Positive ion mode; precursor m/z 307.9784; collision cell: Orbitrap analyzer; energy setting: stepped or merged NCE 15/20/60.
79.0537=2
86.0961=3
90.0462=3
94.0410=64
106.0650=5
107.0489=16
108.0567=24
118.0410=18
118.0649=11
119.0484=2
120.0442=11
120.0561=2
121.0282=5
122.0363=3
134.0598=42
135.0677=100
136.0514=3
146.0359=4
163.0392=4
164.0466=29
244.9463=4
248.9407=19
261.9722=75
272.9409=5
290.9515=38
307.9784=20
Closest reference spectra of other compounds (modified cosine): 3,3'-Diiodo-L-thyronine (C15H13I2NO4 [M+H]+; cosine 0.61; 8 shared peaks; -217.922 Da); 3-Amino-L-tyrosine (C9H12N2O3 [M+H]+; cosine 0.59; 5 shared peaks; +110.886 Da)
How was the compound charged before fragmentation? [M+H]+
Formula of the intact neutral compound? C9H10INO3
Formula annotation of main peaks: 261.9722 C8H9INO+, 135.0677 C8H9NO+, 94.0410 C6H6O+
Which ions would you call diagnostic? 107.0489 = hydroxybenzyl
Metabolite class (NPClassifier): Amino acids and Peptides > Small peptides
Structural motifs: carboxylic acid; phenol; primary amine; benzene ring
2D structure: NC(Cc1ccc(O)c(I)c1)C(=O)O
Which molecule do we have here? 3-Iodo-L-tyrosine
The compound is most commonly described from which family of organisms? Hominidae
